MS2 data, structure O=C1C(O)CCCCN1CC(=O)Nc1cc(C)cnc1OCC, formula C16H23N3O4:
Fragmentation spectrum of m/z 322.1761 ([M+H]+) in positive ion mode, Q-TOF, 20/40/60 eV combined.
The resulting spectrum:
67.0546/3 70.0655/9 85.0651/13 96.0817/3 98.0971/4 114.0921/72 125.0719/3 142.0872/60 153.1031/4 170.0821/100 276.1348/7 322.1762/5
CCS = 177.3
